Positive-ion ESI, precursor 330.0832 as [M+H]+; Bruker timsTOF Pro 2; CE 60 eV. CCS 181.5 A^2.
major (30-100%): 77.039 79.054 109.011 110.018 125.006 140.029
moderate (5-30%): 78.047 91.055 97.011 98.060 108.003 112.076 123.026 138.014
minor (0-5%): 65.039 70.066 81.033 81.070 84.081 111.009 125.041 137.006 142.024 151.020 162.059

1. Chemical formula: C14H19NO4S2
2. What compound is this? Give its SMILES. CSc1ccc(OCC(=O)N(C)C2CCS(=O)(=O)C2)cc1
